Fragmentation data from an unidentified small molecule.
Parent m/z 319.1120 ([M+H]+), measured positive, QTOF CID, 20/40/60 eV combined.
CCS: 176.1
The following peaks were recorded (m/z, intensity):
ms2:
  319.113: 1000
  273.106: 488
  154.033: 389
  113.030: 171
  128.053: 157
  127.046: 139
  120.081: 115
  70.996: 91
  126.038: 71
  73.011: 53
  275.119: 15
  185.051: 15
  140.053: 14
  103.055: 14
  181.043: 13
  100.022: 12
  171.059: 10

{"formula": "C16H18N2O3S", "smiles": "CCc1nc(C)c(C(=O)NC(Cc2ccccc2)C(=O)O)s1"}
